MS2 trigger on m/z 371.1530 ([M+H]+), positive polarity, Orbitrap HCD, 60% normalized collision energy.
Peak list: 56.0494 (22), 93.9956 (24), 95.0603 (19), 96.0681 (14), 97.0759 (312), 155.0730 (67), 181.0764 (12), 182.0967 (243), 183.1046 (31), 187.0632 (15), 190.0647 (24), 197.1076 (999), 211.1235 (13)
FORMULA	C19H22N4O2S
SMILES	Cc1cnn(C)c1S(=O)(=O)N(C)C(C)c1cccc(-c2ccncc2)c1
